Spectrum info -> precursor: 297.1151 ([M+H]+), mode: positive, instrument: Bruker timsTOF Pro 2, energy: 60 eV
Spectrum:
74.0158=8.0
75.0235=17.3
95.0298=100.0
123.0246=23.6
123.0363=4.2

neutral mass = 296.1073
precursor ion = C16H14FN4O+
fragments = 123.0246 C7H4FO+; 95.0298 C6H4F+
formula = C16H13FN4O
rdbe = 12
groups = amide; benzene ring; pyridine; pyrazole; aryl fluoride
smiles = Cc1cc(NC(=O)c2ccc(F)cc2)n(-c2ccccn2)n1
